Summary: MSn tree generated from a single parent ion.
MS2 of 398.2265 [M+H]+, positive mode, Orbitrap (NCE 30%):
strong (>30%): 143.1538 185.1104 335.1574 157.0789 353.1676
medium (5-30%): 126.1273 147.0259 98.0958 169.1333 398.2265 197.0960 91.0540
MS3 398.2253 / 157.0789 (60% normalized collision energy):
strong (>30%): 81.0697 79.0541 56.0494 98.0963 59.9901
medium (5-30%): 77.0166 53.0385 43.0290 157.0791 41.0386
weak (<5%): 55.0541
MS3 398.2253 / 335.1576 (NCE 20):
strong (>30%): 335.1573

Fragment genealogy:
C23H32N3OS+, minus C16H19NO gives C7H13N2S+
C23H32N3OS+, minus C2H9NO gives C21H23N2S+
1. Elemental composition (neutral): C23H31N3OS
2. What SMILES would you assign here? CN(C)C1CCCCC1NC(=S)NC(c1ccccc1)C(O)c1ccccc1
